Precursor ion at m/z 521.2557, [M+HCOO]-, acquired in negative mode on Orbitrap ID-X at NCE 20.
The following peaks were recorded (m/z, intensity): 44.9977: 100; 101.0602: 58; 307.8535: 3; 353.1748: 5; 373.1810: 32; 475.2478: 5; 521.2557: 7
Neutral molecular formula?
C27H37FO6
Anyone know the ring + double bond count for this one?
9
How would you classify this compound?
Steroids and steroid derivatives / Hydroxysteroids
What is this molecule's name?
Betamethasone valerate
Structure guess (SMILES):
CCCCC(=O)OC1(C(=O)CO)C(C)CC2C3CCC4=CC(=O)C=CC4(C)C3(F)C(O)CC21C
